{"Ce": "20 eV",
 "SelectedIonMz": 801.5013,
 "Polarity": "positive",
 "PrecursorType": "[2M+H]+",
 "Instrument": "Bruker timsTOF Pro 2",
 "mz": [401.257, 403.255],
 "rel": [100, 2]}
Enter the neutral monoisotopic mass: 400.2474
Which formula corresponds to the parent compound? C22H32N4O3
Elemental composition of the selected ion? C44H65N8O6+
Major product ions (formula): 401.257 C22H33N4O3+
